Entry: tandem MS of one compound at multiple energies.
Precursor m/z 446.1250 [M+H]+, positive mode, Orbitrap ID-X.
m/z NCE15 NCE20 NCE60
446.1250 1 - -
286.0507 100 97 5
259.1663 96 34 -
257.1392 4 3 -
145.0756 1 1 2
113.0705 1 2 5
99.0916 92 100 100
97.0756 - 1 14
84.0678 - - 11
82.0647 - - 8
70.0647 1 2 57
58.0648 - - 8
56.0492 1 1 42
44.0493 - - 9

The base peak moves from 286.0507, C12H14Cl2N3O+, at the lowest energy to 99.0916, C5H11N2+, at the highest.
fragments: 286.0507 C12H14Cl2N3O+; 259.1663 C13H19N6+; 99.0916 C5H11N2+; 97.0756 C5H9N2+; 84.0678 C4H8N2+; 70.0647 C4H8N+; 56.0492 C3H6N+
formula: C20H21Cl2N7O
smiles: Cc1ccc(-n2nnnc2CN2CCN(C(=O)Nc3ccc(Cl)c(Cl)c3)CC2)cc1
